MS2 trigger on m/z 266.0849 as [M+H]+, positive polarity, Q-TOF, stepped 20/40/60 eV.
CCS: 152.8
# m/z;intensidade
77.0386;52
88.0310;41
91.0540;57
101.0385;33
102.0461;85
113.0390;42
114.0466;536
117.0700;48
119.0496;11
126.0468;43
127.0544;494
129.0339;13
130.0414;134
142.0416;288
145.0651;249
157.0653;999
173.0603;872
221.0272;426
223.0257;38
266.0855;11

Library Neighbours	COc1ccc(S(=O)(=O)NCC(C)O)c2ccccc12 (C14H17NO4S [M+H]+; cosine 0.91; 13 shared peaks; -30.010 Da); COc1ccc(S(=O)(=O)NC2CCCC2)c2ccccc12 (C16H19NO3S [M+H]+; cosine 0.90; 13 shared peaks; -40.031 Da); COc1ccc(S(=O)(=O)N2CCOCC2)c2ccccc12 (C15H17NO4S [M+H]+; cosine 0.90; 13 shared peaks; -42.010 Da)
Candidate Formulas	C11H9F2N5O (+0.4 ppm), C13H15NO3S (+1.4 ppm), C11H17F2NS2 (+2.2 ppm); 20 CHNOPSFCl formulas within 10 ppm
Formula	C13H15NO3S
Precursor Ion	C13H16NO3S+
Neutral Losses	C2H7N (dimethylamine or ethylamine) to 221.0272
Smiles	c1ccc2c(S(=O)(=O)N(C)C)ccc(OC)c2c1
